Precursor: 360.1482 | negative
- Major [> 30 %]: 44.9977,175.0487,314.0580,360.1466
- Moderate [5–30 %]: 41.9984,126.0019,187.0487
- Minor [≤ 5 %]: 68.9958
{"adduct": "[M+Cl]-", "neutral_mass": "325.1790", "candidate_formulas": "C9H21F2N9O2 (+0.5 ppm), C19H23N3O2 (-0.7 ppm), C11H27N5O4S (+1.3 ppm), C14H24ClN7 (+1.9 ppm), C14H23F4N3O (+3.3 ppm); 13 CHNOPSFCl formulas within 5 ppm", "formula": "C19H23N3O2", "name": "N-BENZYL-6-OXO-1-[2-(PYRROLIDIN-1-YL)ETHYL]-1,6-DIHYDROPYRIDINE-3-CARBOXAMIDE", "smiles": "O=C(NCc1ccccc1)c1ccc(=O)n(CCN2CCCC2)c1", "instrument": "Orbitrap ID-X, MSn scans merged into one pseudo-MS2", "collision_energy": "merged NCE 15/20/40/60"}
